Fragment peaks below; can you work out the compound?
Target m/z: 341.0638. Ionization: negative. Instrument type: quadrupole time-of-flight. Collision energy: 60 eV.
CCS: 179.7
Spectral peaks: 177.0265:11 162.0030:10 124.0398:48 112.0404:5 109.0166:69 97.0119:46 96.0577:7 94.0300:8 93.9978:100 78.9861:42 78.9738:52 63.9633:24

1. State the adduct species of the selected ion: [M-H]-
2. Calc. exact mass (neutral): 342.0708
3. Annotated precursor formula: C14H17N2O4S2-
4. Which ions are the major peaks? 124.0398 C6H6NO2-, 93.9978 CH4NO2S-, 78.9738 HNO2S-
5. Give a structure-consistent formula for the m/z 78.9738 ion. HNO2S-
6. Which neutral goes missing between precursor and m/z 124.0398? C8H11NO2S2
7. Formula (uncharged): C14H18N2O4S2
8. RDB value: 7
9. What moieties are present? amide, sulfonamide, furan, thiophene
10. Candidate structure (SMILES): Cc1ccsc1CN(C)C(=O)c1ccc(CNS(C)(=O)=O)o1
